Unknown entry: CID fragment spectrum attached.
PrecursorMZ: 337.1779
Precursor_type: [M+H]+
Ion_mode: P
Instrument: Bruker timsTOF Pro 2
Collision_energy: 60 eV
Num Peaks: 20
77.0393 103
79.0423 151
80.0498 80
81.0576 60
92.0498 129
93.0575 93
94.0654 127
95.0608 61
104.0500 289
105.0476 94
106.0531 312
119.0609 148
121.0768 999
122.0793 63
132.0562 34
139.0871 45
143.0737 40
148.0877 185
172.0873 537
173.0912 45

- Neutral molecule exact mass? 336.1699
- Precursor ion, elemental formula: C18H21N6O+
- Annotate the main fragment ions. 172.0873 C10H10N3+, 148.0877 C8H10N3+, 121.0768 C7H9N2+, 119.0609 C7H7N2+, 106.0531 C6H6N2+, 104.0500 C7H6N+, 92.0498 C6H6N+, 79.0423 C5H5N+
- Looking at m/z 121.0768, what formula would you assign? C7H9N2+
- Which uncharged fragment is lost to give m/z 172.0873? C8H11N3O
- Which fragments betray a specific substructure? 77.0393 = phenyl
- Suggest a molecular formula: C18H20N6O
- Unsaturation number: 12
- Functional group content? amide; aniline nitrogen; benzene ring; pyridine
- Structural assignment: c1(-c2n[nH]c(CCNC(=O)c3cc(N(C)C)ccn3)n2)ccccc1
